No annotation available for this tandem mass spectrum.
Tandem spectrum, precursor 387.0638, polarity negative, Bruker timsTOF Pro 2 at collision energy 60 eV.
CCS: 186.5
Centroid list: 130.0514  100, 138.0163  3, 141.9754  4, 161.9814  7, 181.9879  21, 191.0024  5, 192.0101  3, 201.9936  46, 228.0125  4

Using [M-H]-, the arithmetic 387.0638 + 1.0073 gives 388.0711 Da for M.
Taking C16H15F3N2O4S from the 209 candidates at 10 ppm (+1.6 ppm error, RDBE 9).
Candidate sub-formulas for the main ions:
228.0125 C12H6NO2S-, loss of C4H8F3NO2
201.9936 C8H3F3NS-, loss of C8H11NO4
181.9879 C8H2F2NS-, loss of C8H12FNO4
161.9814 C8HFNS-, loss of C8H13F2NO4
130.0514 C5H8NO3-, loss of C11H6F3NOS
Q: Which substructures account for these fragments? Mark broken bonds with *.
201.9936 *c1nc2cc(C(F)(F)F)ccc2s1
130.0514 *N1CCOC(C(=O)O)C1
The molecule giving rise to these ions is O=C(O)C1CN(C(=O)CCc2nc3cc(C(F)(F)F)ccc3s2)CCO1 (C16H15F3N2O4S).
